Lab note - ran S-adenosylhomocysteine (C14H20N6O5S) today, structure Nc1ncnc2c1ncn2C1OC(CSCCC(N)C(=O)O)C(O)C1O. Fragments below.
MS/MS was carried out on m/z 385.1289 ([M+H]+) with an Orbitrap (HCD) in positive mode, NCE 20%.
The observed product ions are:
136.0614:100[C5H6N5+] 134.0267:95[C4H8NO2S+] 250.0745:13[C9H16NO5S+] 88.0212:4[C3H6NS+]
